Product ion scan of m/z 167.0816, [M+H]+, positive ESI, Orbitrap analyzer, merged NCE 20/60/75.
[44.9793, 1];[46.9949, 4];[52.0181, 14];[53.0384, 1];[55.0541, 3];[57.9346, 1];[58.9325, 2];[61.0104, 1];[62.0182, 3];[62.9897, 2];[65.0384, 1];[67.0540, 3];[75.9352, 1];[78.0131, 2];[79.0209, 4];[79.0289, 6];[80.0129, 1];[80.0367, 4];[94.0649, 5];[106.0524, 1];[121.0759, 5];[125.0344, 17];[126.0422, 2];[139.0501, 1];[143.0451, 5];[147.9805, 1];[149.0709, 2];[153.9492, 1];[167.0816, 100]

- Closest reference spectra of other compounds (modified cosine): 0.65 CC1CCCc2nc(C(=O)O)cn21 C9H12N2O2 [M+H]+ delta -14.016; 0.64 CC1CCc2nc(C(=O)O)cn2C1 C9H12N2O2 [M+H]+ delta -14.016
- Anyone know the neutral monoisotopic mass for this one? 166.0742
- Molecular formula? C8H10N2O2
- For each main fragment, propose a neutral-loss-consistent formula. 125.0344 C5H5N2O2+; 121.0759 C7H9N2+; 80.0367 C4H4N2+; 79.0289 C4H3N2+; 55.0541 C4H7+
- Which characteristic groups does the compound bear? carboxylic acid, imidazole
- SMILES: O=C(O)c1cn2c(n1)CCCC2
